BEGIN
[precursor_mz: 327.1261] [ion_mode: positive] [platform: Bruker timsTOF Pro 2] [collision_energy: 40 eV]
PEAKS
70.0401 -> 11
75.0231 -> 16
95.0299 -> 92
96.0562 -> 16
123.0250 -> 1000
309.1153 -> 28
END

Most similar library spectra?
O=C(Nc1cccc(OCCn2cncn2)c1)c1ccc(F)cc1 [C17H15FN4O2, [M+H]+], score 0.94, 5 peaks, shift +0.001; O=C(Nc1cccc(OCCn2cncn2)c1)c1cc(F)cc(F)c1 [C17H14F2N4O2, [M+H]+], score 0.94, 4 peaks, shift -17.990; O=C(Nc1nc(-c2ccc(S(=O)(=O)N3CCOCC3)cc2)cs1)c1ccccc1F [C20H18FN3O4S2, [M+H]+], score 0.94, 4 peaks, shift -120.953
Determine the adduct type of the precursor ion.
[M+H]+
neutral_monoisotopic_mass:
326.1179
From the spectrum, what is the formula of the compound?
C17H15FN4O2
Resolved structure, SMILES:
O=C(Nc1cccc(OCCn2cncn2)c1)c1ccccc1F
What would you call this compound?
2-fluoro-N-{3-[2-(1H-1,2,4-triazol-1-yl)ethoxy]phenyl}benzamide
